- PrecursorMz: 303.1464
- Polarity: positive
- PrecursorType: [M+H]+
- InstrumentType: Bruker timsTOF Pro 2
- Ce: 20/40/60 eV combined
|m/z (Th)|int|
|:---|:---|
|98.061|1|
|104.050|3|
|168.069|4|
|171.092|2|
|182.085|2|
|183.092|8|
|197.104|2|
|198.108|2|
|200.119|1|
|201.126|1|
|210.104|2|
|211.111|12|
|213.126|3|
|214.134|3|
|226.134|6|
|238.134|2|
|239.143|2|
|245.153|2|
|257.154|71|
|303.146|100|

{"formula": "C15H18N4O3", "smiles": "N(C)(CCO)c1cc(CC)nc(-c2ccc([N+](=O)[O-])cc2)n1"}
